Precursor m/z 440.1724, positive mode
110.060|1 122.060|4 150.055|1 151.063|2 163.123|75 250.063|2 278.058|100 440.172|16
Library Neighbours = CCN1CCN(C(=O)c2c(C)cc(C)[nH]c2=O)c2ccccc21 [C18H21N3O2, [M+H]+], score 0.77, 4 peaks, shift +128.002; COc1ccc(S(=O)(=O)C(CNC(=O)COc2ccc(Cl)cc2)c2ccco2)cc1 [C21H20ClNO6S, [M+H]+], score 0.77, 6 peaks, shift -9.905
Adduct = [M+H]+
Candidate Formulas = C20H24F3N5OS (-0.6 ppm), C24H26ClN3O3 (-2.6 ppm), C17H32Cl2N5O2P (-4.4 ppm), C19H29ClF3N3OS (-4.7 ppm); 92 CHNOPSFCl formulas within 5 ppm
Formula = C24H26ClN3O3
Precursor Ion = C24H27ClN3O3+
Groups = amide, tertiary amine, aniline nitrogen, benzene ring, piperazine, furan, aryl chloride
Smiles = O=C(COc1ccc(Cl)cc1)NCC(c1ccco1)N1CCN(c2ccccc2)CC1
Instrument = Orbitrap ID-X
Collision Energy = NCE 20
